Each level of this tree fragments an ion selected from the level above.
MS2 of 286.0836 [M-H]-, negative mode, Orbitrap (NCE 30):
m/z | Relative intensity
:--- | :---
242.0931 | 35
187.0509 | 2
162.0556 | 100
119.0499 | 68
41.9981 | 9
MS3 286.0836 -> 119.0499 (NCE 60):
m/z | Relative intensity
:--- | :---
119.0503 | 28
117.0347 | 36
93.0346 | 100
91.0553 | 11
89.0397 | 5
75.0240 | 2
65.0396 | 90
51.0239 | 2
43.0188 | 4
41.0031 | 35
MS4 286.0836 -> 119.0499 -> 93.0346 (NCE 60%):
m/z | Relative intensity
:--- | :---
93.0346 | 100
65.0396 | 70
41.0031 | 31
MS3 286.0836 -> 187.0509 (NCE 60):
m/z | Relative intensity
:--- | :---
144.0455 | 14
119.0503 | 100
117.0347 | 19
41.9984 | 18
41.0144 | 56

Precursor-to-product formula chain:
C14H12N3O4- -(C6H5N3O3)-> C8H7O- -(C2H2)-> C6H5O-
1. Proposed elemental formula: C14H13N3O4
2. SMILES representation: O=C(O)Cn1ccc(NC(=O)c2ccc3c(c2)CCO3)n1
